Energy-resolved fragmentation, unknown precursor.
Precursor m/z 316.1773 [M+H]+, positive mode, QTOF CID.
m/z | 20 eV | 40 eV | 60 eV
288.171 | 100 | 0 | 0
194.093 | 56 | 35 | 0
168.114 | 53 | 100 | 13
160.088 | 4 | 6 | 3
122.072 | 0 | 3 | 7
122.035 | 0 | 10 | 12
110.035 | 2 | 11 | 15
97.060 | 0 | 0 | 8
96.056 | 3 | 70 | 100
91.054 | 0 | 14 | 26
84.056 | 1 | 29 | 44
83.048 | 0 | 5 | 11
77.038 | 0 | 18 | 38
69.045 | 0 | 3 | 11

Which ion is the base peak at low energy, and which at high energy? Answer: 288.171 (C16H22N3O2+) and 96.056 (C4H6N3+), respectively.
Q: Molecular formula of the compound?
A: C16H21N5O2
Q: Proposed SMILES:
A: C#CCCC1(CCC(=O)Nc2ccnn2CC2CCOC2)N=N1
